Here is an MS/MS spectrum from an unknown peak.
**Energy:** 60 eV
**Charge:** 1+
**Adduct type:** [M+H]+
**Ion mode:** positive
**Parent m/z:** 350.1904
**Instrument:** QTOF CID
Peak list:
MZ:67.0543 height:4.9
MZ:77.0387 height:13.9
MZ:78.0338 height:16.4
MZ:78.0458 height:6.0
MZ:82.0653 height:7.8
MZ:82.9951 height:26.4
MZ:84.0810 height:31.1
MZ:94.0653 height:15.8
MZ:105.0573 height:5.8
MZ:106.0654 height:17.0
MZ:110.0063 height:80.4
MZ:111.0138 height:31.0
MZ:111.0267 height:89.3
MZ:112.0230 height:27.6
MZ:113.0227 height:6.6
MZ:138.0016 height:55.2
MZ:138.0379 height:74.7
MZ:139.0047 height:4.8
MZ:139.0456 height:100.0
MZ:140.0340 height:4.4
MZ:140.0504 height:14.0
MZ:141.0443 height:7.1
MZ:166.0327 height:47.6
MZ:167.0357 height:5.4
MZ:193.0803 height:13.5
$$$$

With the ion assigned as [M+H]+, the free molecule has mass 350.1904 - 1.0073 = 349.1831.
Q: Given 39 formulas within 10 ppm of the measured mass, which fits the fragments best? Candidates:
C18H27N3O2S +2.1 ppm, 98%
C13H28ClN7S +4.5 ppm, 92%
C15H25F2N3O4 +5.2 ppm, 92%
C11H24FN9OS +6.5 ppm, 94%
C18H27N3O2S accounts for the largest share of fragment intensity and is selected (+2.1 ppm, RDBE 7).
Identify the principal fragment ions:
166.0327 C8H8NOS+, loss of C10H20N2O
139.0456 C7H9NS+, loss of C11H19N2O2
138.0379 C7H8NS+, loss of C11H20N2O2
138.0016 C6H4NOS+, loss of C12H24N2O
111.0138 C5H5NS+, loss of C13H23N2O2
110.0063 C5H4NS+, loss of C13H24N2O2
84.0810 C5H10N+, loss of C13H18N2O2S; tetrahydropyridinium (piperidine type)
Which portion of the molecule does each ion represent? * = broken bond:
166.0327 *C(=O)c1ccnc(SCC)c1
139.0456 *c1ccnc(SCC)c1
138.0379 *c1ccnc(SCC)c1
138.0016 *Sc1cc(C(*)=O)ccn1
What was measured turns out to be CCSc1cc(C(=O)N2CCCCC2C(=O)NC(C)(C)C)ccn1, i.e. C18H27N3O2S.
